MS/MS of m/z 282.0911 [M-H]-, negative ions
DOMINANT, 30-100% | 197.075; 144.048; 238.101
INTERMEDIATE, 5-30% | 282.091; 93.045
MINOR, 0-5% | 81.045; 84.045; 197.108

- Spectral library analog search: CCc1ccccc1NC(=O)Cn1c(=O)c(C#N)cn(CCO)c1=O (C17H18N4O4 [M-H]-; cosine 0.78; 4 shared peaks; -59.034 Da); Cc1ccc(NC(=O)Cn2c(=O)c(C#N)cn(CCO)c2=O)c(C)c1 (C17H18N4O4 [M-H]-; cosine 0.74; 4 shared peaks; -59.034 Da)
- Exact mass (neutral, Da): 283.0991
- Neutral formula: C12H17N3O3S
- Identify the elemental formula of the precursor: C12H16N3O3S-
- Substructure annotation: carboxylic acid, amide, thioether, pyrazole
- Structure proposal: O=C(O)c1cc(CCNC(=O)C2CCSCC2)[nH]n1
- Instrument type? Orbitrap ID-X
- CE: NCE 20%
